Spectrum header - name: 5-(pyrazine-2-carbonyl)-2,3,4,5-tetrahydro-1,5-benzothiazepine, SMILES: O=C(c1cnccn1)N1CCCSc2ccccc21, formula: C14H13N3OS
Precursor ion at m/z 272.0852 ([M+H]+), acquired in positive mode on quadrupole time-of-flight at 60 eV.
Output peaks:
intense (over 30%)	136.0219 [C7H6NS+]	79.0292 [C4H3N2+]
moderate (5 to 30%)	130.0657 [C9H8N+]	132.0804 [C9H10N+]
faint (up to 5%)	117.0573 [C8H7N+]	109.0103 [C6H5S+]	147.0262 [C9H7S+]
Collision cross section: 153.7
